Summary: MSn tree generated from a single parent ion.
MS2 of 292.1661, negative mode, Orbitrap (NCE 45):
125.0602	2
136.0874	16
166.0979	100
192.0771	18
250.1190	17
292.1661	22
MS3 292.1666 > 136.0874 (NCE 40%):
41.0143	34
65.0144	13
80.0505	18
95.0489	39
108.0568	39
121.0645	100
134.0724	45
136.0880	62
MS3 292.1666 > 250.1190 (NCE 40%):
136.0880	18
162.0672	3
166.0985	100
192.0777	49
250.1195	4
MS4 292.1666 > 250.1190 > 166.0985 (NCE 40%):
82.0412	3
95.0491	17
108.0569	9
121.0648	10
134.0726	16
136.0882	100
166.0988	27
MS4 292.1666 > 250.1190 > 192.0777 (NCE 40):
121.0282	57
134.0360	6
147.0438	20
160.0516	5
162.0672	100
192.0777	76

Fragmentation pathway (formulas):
C15H22N3O3- -(C8H12O3)-> C7H10N3-
C15H22N3O3- -(C3H6)-> C12H16N3O3- -(C4H4O2)-> C8H12N3O-
C15H22N3O3- -(C3H6)-> C12H16N3O3- -(C3H6O)-> C9H10N3O2-
adduct	[M-H]-
formula	C15H23N3O3
smiles	CC1CC(C)C(C(=O)Nc2cc(C3CCCOC3)[nH]n2)O1
